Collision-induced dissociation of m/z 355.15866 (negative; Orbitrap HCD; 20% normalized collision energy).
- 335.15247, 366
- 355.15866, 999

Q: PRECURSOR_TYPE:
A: [M-H]-
Q: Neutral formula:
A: C16H22F2N4O3
Q: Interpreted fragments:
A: 335.15247 C16H20FN4O3-
Q: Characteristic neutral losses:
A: FH (hydrogen fluoride) to 335.15247
Q: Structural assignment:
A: O1CCN(C(=O)Cn2ccc(NC(=O)C3CCC(F)(F)CC3)n2)CC1
